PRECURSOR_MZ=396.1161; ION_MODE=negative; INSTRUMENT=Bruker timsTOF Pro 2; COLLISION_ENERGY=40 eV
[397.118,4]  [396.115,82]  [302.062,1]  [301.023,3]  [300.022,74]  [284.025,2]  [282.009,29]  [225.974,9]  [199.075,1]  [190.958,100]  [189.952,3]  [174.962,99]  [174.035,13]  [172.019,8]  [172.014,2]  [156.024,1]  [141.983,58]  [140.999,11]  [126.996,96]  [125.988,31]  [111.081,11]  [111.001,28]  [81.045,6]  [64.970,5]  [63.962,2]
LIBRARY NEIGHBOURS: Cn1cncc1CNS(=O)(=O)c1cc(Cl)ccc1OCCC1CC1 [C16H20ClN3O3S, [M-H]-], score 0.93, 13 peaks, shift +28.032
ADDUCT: [M-H]-
FORMULA: C18H24ClN3O3S
PRECURSOR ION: C18H23ClN3O3S-
FRAGMENTS: 300.022 C11H11ClN3O3S-, 190.958 C6H4ClO3S-, 174.962 C6H4ClO2S-, 126.996 C6H4ClO-, 111.001 C6H4Cl-
NAME: 5-chloro-2-(cyclohexylmethoxy)-N-[(1-methyl-1H-imidazol-5-yl)methyl]benzene-1-sulfonamide
SMILES: Cn1cncc1CNS(=O)(=O)c1cc(Cl)ccc1OCC1CCCCC1
